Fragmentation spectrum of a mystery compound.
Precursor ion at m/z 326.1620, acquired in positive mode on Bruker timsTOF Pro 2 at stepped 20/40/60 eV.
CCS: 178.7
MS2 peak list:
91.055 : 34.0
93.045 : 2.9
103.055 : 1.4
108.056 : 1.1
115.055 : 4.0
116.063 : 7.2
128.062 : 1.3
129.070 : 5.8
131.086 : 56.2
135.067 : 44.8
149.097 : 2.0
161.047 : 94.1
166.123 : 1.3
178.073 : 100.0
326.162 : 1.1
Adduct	[M+H]+
Formula	C17H19N5O2
Smiles	O=C(Nc1nc2ccccn2n1)NC(CCCO)c1ccccc1
